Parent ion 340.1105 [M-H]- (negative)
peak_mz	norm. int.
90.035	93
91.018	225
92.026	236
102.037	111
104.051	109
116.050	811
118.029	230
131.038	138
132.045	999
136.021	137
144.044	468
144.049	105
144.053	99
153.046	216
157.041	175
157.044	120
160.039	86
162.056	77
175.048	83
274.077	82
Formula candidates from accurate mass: C18H16FN3O3 (+0.6 ppm), C9H21FN7O2PS (-6.3 ppm), C10H21ClFN7OS (-6.8 ppm), C18H16F5N (-7.4 ppm); 64 CHNOPSFCl formulas within 10 ppm. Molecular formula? C18H16FN3O3. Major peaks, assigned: 136.021 C7H3FNO-; 131.038 C8H5NO-; 116.050 C8H6N-. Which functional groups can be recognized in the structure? amide, benzene ring, aryl fluoride. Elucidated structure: CC(=O)Nc1cc(C(=O)N2c3ccccc3CC2C(N)=O)ccc1F. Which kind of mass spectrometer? Bruker timsTOF Pro 2. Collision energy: 60 eV. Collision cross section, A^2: 175.6.
